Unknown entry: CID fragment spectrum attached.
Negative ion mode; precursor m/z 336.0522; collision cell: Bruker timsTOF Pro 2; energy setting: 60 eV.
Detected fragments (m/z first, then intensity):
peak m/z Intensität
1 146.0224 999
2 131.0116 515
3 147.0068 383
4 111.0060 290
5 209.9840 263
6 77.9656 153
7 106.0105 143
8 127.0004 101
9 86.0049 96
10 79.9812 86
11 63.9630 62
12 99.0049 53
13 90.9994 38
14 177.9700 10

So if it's [M-H]-, the molecule itself is 336.0522 + 1.0073 = 337.0595 Da.
Exam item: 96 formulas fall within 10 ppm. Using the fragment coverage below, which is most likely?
C13H14F3NO4S -0.3 ppm, 100%
C7H15F3N5O3PS +2.8 ppm, 98%
C7H18F2N5O2PS2 -3.8 ppm, 99%
Rather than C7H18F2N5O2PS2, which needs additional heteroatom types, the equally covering C13H14F3NO4S is selected (-0.3 ppm, RDBE 6).
Given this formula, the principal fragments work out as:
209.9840 C6H3F3NO2S-, loss of C7H10O2
131.0116 C6H2F3-, loss of C7H11NO4S
79.9812 H2NO2S-, loss of C13H11F3O2
77.9656 NO2S-, loss of C13H13F3O2
63.9630 O2S-, loss of C13H13F3NO2
Likely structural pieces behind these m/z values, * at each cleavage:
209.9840 *NS(=O)(=O)c1cc(F)c(F)c(F)c1
131.0116 *c1cc(F)c(F)c(F)c1
79.9812 *NS(*)(=O)=O
77.9656 *NS(*)(=O)=O
We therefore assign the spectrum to O=C(O)C1CCC(NS(=O)(=O)c2cc(F)c(F)c(F)c2)CC1, a compound of formula C13H14F3NO4S.
Exact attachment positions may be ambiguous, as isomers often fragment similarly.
